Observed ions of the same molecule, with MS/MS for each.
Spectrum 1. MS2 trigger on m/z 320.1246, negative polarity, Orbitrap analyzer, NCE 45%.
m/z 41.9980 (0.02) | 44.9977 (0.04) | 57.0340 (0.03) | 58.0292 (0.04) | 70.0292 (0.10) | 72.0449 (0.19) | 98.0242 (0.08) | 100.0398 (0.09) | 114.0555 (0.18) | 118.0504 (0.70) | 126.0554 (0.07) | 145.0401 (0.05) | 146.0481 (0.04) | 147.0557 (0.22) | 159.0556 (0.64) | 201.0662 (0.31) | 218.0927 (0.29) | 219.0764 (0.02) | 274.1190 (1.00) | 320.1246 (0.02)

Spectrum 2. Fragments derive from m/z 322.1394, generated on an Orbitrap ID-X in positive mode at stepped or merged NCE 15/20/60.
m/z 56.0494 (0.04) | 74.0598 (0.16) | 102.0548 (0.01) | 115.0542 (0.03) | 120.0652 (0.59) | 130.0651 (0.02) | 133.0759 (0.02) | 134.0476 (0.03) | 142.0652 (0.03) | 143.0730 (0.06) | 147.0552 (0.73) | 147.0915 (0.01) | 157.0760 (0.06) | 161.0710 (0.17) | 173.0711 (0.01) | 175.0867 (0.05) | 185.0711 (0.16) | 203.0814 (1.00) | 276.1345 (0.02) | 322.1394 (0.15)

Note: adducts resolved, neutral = 321.1319 from 320.1246 as [M-H]-; 321.1321 from 322.1394 as [M+H]+.
Formula	C15H19N3O5
Fragments	from the [M-H]- precursor, 274.1190 C14H16N3O3-; 218.0927 C11H12N3O2-; 201.0662 C11H9N2O2-; 159.0556 C9H7N2O-; 118.0504 C4H8NO3-
Smiles	CC(O)(CNC(=O)CCCc1ccc2[nH]c(=O)[nH]c2c1)C(=O)O
